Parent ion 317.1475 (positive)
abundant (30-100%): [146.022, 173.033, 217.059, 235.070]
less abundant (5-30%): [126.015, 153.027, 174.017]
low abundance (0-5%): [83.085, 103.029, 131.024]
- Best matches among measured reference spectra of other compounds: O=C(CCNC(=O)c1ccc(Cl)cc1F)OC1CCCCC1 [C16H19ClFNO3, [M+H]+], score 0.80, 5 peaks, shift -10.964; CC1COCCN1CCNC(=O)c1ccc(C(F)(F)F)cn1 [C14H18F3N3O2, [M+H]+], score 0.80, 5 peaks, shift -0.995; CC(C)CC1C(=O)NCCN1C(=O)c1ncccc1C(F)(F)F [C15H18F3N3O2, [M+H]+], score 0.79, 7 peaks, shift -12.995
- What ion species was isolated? [M+H]+
- Which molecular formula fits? C15H19F3N2O2
- Major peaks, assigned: 235.070 C9H10F3N2O2+; 217.059 C9H8F3N2O+; 146.022 C6H3F3N+
- Name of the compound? N-[2-(cyclohexyloxy)ethyl]-3-(trifluoromethyl)pyridine-2-carboxamide
- SMILES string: C1(OCCNC(=O)c2ncccc2C(F)(F)F)CCCCC1
- Instrument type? Bruker timsTOF Pro 2
- Which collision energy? 20/40/60 eV combined
- Collision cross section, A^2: 167.1
